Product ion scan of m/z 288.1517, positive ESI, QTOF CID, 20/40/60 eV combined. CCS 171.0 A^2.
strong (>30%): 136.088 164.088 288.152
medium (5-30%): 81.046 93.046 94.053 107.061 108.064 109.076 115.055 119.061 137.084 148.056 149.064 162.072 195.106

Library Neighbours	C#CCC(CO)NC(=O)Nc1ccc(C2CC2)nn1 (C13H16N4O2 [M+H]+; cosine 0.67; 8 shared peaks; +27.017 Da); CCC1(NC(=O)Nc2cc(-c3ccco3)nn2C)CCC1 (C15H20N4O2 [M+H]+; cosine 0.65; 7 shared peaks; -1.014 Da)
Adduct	[M+H]+
Neutral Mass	287.1434
Candidate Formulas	C14H23FNO2P (-2.2 ppm), C16H18FN3O (+3.6 ppm), C12H24ClF2NO2 (-6.8 ppm); 17 CHNOPSFCl formulas within 10 ppm
Formula	C16H18FN3O
Smiles	Cc1cc(C2CN(Cc3ncccn3)CCO2)ccc1F
Name	2-(4-fluoro-3-methylphenyl)-4-[(pyrimidin-2-yl)methyl]morpholine
